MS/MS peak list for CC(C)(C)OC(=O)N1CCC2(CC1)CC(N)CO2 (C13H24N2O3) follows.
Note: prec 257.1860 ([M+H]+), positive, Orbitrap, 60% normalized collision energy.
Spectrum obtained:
above 30% of base peak: 60.0441 [C2H6NO+]
5-30%: 98.0960 [C6H12N+], 57.0696 [C4H9+], 42.0336 [C2H4N+]
